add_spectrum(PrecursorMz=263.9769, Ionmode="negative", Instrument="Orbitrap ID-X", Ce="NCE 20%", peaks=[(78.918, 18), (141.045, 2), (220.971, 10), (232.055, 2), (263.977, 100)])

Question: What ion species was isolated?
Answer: [M-H]-
Question: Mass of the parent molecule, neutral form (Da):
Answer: 264.9851
Question: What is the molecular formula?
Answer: C10H8BrN3O
Question: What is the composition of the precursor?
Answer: C10H7BrN3O-
Question: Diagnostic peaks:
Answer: 78.918 = bromide
Question: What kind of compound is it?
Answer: Pyrimidines and pyrimidine derivatives
Question: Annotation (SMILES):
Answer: Nc1nc(=O)c(Br)c(-c2ccccc2)[nH]1
Question: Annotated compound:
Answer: 2-amino-5-bromo-6-phenylpyrimidin-4-ol
